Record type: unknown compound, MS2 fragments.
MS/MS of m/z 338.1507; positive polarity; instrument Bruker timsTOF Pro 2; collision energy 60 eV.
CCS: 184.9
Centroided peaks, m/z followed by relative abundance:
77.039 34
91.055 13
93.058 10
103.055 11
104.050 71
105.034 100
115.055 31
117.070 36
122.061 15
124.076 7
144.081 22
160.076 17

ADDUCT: [M+H]+
FORMULA: C19H19N3O3
SMILES: COc1ccc(NC(=O)NCCc2coc(-c3ccccc3)n2)cc1
